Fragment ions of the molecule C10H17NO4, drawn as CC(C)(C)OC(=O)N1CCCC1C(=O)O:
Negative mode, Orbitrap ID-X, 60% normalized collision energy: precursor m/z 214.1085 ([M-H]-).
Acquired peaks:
40.0188 (197, C2H2N-), 57.0340 (166, C3H5O-), 66.0344 (97, C4H4N-), 73.0653 (74, C4H9O-), 112.0035 (44, C4H2NO3-), 112.0400 (80, C5H6NO2-), 114.0555 (999, C5H8NO2-)
